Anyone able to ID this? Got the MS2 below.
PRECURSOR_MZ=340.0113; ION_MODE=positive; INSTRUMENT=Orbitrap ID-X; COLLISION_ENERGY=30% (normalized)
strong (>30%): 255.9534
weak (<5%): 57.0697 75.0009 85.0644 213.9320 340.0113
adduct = [M+H]+
formula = C13H14BrN3OS
smiles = CC(C)CC(=O)Nc1nc(-c2ccc(Br)cc2)ns1
name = N-[3-(4-bromophenyl)-1,2,4-thiadiazol-5-yl]-3-methylbutanamide
